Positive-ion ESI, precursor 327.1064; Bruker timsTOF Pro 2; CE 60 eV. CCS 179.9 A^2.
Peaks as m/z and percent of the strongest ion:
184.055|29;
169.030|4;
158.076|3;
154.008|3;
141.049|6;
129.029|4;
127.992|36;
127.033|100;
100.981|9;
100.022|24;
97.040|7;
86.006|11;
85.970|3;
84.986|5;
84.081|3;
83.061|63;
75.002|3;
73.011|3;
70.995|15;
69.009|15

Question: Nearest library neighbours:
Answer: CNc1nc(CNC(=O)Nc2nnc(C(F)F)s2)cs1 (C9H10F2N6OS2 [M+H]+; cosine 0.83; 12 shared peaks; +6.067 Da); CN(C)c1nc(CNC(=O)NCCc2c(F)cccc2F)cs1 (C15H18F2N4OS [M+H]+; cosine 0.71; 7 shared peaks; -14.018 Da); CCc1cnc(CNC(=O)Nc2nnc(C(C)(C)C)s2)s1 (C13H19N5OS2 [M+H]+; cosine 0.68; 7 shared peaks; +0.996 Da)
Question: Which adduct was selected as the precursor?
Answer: [M+H]+
Question: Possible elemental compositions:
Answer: C12H18N6OS2 (+2.4 ppm), C11H19F5O3S (+5.0 ppm), C10H18N2O10 (+9.1 ppm); 68 CHNOPSFCl formulas within 10 ppm
Question: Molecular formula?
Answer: C12H18N6OS2
Question: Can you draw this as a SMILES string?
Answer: CNc1nc(CNC(=O)Nc2nnc(C(C)(C)C)s2)cs1
